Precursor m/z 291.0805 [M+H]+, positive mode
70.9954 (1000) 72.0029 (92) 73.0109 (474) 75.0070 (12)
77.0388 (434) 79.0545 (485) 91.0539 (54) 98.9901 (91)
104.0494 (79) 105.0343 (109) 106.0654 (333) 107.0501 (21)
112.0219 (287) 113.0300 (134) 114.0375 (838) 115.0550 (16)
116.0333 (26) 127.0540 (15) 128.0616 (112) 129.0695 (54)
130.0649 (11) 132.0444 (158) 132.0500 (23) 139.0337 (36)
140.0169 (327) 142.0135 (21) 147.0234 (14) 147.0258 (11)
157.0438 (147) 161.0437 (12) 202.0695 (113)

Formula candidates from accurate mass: C14H14N2O3S (+2.4 ppm), C11H12F6O2 (-3.2 ppm), C19H11FO2 (-3.7 ppm), C10H18F3O2PS (+5.2 ppm); 52 CHNOPSFCl formulas within 10 ppm. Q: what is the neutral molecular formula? C14H14N2O3S. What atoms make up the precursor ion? C14H15N2O3S+. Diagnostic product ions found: 91.0539 = benzyl/tropylium; 77.0388 = phenyl. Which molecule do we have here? (2S)-2-[(2,4-dimethyl-1,3-thiazol-5-yl)formamido]-2-phenylacetic acid. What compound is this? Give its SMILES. Cc1nc(C)c(C(=O)NC(C(=O)O)c2ccccc2)s1. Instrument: Bruker timsTOF Pro 2. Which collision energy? 60 eV. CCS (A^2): 170.4.
